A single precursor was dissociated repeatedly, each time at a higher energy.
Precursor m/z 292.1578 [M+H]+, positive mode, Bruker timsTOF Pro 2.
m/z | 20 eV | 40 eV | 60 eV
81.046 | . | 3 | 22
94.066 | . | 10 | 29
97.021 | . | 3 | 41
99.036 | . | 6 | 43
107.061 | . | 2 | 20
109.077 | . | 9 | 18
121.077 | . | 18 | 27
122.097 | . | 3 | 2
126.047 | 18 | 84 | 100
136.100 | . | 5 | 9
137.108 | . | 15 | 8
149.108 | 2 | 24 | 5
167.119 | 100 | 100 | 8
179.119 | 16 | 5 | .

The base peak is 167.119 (C9H15N2O+) when the collision energy is low and 126.047 (C5H5FN3+) when it is high.
1. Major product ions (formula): 179.119 C10H15N2O+; 167.119 C9H15N2O+; 126.047 C5H5FN3+; 99.036 C4H4FN2+; 97.021 C4H2FN2+
2. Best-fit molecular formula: C14H18FN5O
3. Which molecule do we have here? rac-N-{[(2R,3S)-2-(1-ethyl-1H-pyrazol-4-yl)oxolan-3-yl]methyl}-5-fluoropyrimidin-2-amine
4. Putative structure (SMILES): CCn1cc(C2OCCC2CNc2ncc(F)cn2)cn1
